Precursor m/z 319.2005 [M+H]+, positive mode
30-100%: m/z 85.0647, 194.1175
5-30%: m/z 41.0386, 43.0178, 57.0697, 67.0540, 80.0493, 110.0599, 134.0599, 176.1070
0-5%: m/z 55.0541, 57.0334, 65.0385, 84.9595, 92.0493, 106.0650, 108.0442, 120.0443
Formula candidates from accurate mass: C12H27N6O2P (-0.3 ppm), C16H28F2N2S (-2.8 ppm), C18H26N2O3 (-3.5 ppm); 10 CHNOPSFCl formulas within 5 ppm
Determine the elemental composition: C18H26N2O3
What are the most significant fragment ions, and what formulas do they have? 194.1175 C11H16NO2+, 176.1070 C11H14NO+, 85.0647 C5H9O+
Indicative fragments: 57.0697 = butyl cation
Report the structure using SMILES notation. O=C(Nc1ccccc1OCC1CCCO1)NC1CCCCC1
Which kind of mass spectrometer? Orbitrap ID-X, MSn scans merged into one pseudo-MS2
Which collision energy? NCE 15/20/40/60 merged
